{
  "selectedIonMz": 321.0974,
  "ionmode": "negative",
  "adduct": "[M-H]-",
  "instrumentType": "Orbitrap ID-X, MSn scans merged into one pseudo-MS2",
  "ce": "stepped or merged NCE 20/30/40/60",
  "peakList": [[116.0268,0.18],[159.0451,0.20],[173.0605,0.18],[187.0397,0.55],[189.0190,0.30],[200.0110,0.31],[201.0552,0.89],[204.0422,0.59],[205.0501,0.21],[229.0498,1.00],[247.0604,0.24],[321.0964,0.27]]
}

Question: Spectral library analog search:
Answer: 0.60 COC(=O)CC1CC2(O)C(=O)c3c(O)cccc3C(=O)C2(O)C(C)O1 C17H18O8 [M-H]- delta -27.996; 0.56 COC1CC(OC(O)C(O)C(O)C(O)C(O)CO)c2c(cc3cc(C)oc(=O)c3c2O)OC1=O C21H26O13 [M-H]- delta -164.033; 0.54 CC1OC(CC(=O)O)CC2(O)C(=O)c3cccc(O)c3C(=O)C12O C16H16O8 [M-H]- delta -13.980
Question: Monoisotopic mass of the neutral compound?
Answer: 322.1053
Question: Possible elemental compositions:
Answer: C14H20F2O4S (-1.1 ppm), C16H18O7 (-1.8 ppm), C8H21F2N4O3PS (+2.1 ppm); 31 CHNOPSFCl formulas within 5 ppm
Question: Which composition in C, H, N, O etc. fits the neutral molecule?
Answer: C16H18O7
Question: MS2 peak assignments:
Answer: 247.0604 C13H11O5-; 229.0498 C13H9O4-; 205.0501 C11H9O4-; 204.0422 C11H8O4-; 201.0552 C12H9O3-; 200.0110 C11H4O4-; 189.0190 C10H5O4-; 187.0397 C11H7O3-
Question: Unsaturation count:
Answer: 8
Question: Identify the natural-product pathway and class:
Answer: Polyketides > Naphthalenes > Naphthoquinones
Question: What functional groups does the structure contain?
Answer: ketone; phenol; alcohol; benzene ring
Question: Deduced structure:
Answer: CC1OC(CCO)CC2(O)C(=O)c3cccc(O)c3C(=O)C12O
